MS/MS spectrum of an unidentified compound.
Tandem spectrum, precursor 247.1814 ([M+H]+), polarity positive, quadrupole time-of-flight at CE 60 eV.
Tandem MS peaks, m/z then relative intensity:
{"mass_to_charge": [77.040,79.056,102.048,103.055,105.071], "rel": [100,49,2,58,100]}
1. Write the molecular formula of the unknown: C15H22N2O
2. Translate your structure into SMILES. CNC(=O)N(CC1CCC1)C(C)c1ccccc1
